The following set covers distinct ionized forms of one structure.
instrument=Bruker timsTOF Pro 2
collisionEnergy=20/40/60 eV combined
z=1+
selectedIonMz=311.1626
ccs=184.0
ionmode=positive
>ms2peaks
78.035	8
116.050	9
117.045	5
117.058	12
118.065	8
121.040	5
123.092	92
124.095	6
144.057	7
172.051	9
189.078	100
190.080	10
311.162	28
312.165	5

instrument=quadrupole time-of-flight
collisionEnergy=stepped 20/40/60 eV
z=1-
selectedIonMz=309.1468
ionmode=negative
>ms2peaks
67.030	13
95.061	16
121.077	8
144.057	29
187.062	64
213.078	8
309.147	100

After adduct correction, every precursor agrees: 310.1553 from 311.1626 as [M+H]+; 310.1541 from 309.1468 as [M-H]-.
- Give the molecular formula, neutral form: C16H18N6O
- Write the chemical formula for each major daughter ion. from the [M-H]- precursor, 187.062 C9H7N4O-, 144.057 C8H6N3-, 121.077 C7H9N2-, 95.061 C5H7N2-, 67.030 C3H3N2-
- Which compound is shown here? N-[1-(3,5-dimethyl-1H-pyrazol-4-yl)ethyl]-6-(1H-pyrazol-1-yl)pyridine-3-carboxamide
- Can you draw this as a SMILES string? O=C(NC(C)c1c(C)n[nH]c1C)c1ccc(-n2cccn2)nc1
